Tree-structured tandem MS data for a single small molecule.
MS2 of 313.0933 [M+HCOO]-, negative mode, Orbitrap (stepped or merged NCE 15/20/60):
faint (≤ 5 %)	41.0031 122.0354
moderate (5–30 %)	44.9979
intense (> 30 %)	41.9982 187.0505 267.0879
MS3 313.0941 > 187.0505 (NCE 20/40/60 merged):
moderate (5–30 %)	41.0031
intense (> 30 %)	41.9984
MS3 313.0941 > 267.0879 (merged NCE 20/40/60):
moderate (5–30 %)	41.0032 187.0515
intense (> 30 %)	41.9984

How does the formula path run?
C15H13N4O4- -(C5H6N2O2)-> C10H7N2O2-
C15H13N4O4- -(CH2O2)-> C14H11N4O2-
formula	C14H12N4O2
smiles	C(NC(=O)c1cc(-c2ccccc2)no1)c1cnc[nH]1
